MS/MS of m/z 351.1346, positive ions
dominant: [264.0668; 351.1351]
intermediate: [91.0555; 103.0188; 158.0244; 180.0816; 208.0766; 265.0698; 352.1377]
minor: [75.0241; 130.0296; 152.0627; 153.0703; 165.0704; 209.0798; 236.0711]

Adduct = [M+H]+
Candidate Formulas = C9H23FN4O7S (+0.5 ppm), C20H18N2O4 (+1.9 ppm), C18H23FN2S2 (-3.8 ppm), C14H19N6O3P (+4.9 ppm); 85 CHNOPSFCl formulas within 10 ppm
Formula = C20H18N2O4
Groups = amide, imide, benzene ring, morpholine
Smiles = O=C(c1ccc2c(c1)C(=O)N(Cc1ccccc1)C2=O)N1CCOCC1
Instrument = Bruker timsTOF Pro 2
Collision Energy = stepped 20/40/60 eV
Ccs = 191.3
